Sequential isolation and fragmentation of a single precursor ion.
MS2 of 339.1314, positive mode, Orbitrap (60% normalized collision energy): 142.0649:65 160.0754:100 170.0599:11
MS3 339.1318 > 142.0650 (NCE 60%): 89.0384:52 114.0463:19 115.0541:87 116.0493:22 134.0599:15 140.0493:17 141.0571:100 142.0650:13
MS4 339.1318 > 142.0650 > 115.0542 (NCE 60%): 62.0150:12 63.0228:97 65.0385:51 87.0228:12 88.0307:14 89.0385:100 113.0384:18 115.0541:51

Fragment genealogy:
C17H18F3N2O2+ -(C7H10F3NO2)-> C10H8N+ -(CHN)-> C9H7+
{"adduct": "[M+H]+", "formula": "C17H17F3N2O2", "smiles": "O=C(Cc1cccc2cccnc12)N1CCC(O)(C(F)(F)F)CC1"}
